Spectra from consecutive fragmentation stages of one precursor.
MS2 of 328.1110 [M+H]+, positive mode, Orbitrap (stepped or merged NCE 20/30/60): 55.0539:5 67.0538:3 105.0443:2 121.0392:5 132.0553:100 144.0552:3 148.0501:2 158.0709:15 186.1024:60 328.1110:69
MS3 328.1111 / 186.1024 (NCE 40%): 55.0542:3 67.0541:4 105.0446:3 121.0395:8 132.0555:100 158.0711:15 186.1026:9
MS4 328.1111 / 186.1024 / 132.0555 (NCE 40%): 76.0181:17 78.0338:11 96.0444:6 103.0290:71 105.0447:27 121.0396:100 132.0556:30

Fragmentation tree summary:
C17H18N3O2S+, minus C6H6O2S gives C11H12N3+, minus C4H6 gives C7H6N3+
Question: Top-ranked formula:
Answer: C17H17N3O2S
Question: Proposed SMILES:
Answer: N#Cc1cccc(N2CCC(S(=O)(=O)c3ccccc3)CC2)n1
